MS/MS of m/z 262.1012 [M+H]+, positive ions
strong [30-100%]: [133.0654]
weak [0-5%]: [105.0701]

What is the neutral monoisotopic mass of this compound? 261.0936. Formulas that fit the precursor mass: C13H15N3OS (+1.3 ppm), C11H20NO2PS (-5.0 ppm), C12H20ClNOS (-5.7 ppm), C5H14ClF2N7O (+8.7 ppm), C15H13F2NO (-9.9 ppm); 24 CHNOPSFCl formulas within 10 ppm. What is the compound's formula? C13H15N3OS. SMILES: CCc1nnc(NCc2ccc3c(c2)CCO3)s1. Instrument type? Bruker timsTOF Pro 2. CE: 20 eV. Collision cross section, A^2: 160.1.
